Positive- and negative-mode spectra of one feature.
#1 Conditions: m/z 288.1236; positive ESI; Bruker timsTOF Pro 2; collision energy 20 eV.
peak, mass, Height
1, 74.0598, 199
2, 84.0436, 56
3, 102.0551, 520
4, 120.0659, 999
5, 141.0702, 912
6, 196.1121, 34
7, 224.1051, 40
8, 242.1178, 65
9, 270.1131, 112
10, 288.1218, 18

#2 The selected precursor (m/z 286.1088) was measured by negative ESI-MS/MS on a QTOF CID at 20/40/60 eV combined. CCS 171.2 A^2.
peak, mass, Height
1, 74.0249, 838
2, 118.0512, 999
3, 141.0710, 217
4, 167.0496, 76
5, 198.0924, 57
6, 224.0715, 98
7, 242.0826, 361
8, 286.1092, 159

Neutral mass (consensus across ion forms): 287.1163 from 288.1236 as [M+H]+, 287.1161 from 286.1088 as [M-H]-
formula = C16H17NO4
fragments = from the [M+H]+ precursor, 270.1131 C16H16NO3+; 141.0702 C11H9+; 120.0659 C4H10NO3+; 102.0551 C4H8NO2+; 74.0598 C3H8NO+
smiles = O=C(O)C(NC(=O)Cc1cccc2ccccc12)C(C)O
